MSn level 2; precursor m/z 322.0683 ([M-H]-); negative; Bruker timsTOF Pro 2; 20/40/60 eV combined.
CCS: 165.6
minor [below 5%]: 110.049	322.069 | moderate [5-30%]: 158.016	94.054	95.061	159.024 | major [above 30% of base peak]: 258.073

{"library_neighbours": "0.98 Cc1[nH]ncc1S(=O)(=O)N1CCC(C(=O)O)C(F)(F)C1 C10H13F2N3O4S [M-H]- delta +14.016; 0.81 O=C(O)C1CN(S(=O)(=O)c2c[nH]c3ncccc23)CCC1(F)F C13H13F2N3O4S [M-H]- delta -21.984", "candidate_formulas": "C11H15F2N3O4S (+1.4 ppm), C8H13F4N3O6 (+4.7 ppm), C12H18ClNO7 (-5.0 ppm), C8H15FN7O2PS (+8.1 ppm); 76 CHNOPSFCl formulas within 10 ppm", "formula": "C11H15F2N3O4S", "fragments": "159.024 C5H7N2O2S-, 95.061 C5H7N2-, 94.054 C5H6N2-", "smiles": "Cc1n[nH]c(C)c1S(=O)(=O)N1CCC(C(=O)O)C(F)(F)C1"}
